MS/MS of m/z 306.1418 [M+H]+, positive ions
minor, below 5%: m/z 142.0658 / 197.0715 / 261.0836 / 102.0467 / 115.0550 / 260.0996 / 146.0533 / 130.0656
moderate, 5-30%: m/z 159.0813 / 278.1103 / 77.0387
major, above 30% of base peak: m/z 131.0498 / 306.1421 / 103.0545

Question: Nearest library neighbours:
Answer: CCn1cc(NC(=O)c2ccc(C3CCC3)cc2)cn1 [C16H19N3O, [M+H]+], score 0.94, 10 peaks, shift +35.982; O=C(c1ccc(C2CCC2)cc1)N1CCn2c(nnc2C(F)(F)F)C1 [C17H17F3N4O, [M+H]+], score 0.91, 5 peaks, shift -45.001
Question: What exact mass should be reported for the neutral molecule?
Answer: 305.1340
Question: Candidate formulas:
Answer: C16H17F2N3O (+1.8 ppm), C11H17F6N3 (+6.1 ppm), C9H22F2N3O4P (+9.6 ppm); 26 CHNOPSFCl formulas within 10 ppm
Question: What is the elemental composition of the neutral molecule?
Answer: C16H17F2N3O
Question: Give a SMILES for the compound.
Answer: O=C(Nc1cnn(CC(F)F)c1)c1ccc(C2CCC2)cc1
Question: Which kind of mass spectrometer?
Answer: Bruker timsTOF Pro 2
Question: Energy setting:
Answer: stepped 20/40/60 eV
Question: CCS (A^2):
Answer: 180.8
